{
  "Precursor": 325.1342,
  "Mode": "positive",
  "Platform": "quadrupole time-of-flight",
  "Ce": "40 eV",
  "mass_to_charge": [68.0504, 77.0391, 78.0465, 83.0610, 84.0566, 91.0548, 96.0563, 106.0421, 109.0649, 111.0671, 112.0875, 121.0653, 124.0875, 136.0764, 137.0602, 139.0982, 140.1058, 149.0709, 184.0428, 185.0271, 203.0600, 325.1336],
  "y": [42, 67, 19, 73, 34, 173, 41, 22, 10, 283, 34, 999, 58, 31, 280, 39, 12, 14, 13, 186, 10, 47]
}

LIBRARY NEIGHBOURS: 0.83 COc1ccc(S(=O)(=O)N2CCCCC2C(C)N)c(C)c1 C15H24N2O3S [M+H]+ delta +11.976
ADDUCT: [M+H]+
CANDIDATE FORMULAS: C13H25ClN2O3S (-1.6 ppm), C12H22F5O2P (-2.6 ppm), C14H20N4O3S (+4.0 ppm), C11H24N4O3S2 (-6.4 ppm), C11H21F5N2OS (-7.9 ppm); 49 CHNOPSFCl formulas within 10 ppm
FORMULA: C14H20N4O3S
SMILES: CCn1nnc(C)c1CNS(=O)(=O)c1ccc(OC)cc1C
